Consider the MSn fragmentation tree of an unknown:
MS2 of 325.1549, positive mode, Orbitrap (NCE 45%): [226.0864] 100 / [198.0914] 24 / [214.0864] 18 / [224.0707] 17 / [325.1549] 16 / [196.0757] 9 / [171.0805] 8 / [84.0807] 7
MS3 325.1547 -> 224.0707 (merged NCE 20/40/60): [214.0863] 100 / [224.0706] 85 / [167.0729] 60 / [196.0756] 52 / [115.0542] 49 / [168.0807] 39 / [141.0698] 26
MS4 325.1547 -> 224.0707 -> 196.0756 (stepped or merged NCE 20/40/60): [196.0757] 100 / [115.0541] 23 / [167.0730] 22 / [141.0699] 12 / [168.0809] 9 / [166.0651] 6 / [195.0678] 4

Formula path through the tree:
C19H21N2O3+ -(C5H11NO)-> C14H10NO2+ -(CO)-> C13H10NO+
Q: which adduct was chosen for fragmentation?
[M+H]+
Elemental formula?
C19H20N2O3
What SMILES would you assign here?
O=C(c1cncc(-c2ccc3c(c2)CCO3)c1)N1CCCC1CO
